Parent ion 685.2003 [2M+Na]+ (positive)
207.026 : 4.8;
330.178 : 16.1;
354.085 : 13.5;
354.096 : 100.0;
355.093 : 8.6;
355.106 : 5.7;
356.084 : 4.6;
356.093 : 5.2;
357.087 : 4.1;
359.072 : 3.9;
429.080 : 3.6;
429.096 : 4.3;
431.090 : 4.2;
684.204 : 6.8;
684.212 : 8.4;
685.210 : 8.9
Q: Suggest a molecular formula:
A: C12H20F3NO4S
Q: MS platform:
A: Bruker timsTOF Pro 2
Q: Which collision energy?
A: 20 eV
Q: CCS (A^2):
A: 243.3
